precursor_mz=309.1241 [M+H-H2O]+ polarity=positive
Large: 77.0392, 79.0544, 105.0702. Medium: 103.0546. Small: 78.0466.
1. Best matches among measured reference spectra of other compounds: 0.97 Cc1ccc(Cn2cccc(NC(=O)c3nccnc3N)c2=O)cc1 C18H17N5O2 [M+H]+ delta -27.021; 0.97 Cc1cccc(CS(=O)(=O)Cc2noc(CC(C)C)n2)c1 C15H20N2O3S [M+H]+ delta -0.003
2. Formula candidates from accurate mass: C18H18N2O4 (+2.2 ppm), C16H20F2N2OS (+2.9 ppm), C13H24F2N2OS2 (-7.4 ppm), C18H21ClF2O (+7.6 ppm), C13H16F2N6O2 (-8.9 ppm); 55 CHNOPSFCl formulas within 10 ppm
3. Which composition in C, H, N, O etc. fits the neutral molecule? C18H18N2O4
4. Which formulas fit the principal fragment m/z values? 105.0702 C8H9+, 103.0546 C8H7+, 79.0544 C6H7+, 77.0392 C6H5+
5. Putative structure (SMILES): C1C(C(=O)O)C1C(=O)Nc1cccn(Cc2ccc(C)cc2)c1=O
6. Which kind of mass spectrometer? Bruker timsTOF Pro 2
7. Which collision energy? 60 eV
8. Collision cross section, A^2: 171.4
